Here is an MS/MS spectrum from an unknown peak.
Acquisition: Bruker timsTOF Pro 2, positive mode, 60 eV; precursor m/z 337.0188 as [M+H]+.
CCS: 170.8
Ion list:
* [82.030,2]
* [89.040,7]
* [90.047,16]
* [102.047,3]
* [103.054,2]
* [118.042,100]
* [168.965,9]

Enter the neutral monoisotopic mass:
336.0110
Precursor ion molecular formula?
C14H14BrN2O3+
Annotated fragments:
168.965 C7H6Br+; 118.042 C8H6O+; 102.047 C8H6+; 90.047 C7H6+; 89.040 C7H5+
How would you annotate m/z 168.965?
C7H6Br+
Mass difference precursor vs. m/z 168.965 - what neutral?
C7H8N2O3
Identify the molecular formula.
C14H13BrN2O3
Anyone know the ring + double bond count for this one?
9
Anyone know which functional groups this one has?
amide; alcohol; nitrile; benzene ring; aryl bromide
SMILES:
N#CCC1(O)CN(C(=O)C2Cc3cc(Br)ccc3O2)C1
What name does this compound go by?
2-[1-(5-bromo-2,3-dihydro-1-benzofuran-2-carbonyl)-3-hydroxyazetidin-3-yl]acetonitrile
